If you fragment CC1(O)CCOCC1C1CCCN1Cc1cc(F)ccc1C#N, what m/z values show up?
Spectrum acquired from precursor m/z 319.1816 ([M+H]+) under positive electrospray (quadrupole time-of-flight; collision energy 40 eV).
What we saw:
# ProductMz,Relative intensity,Annotation
203.099,100,C12H12FN2+
134.041,43,C8H5FN+
163.068,6,C9H8FN2+
Ion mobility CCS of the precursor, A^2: 169.5
